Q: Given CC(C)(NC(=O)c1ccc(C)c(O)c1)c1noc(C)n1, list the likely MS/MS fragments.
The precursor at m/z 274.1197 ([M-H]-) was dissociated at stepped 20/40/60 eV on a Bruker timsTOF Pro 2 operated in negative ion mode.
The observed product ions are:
major (30-100%): 190.0874 [C11H12NO2-] 83.0253 [C3H3N2O-]
moderate (5-30%): 274.1202 [C14H16N3O3-] 107.0504 [C7H7O-] 106.0418 [C5H4N3-] 149.0607 232.1088 [C12H14N3O2-]
minor (0-5%): 174.0563 [C10H8NO2-]
CCS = 174.4
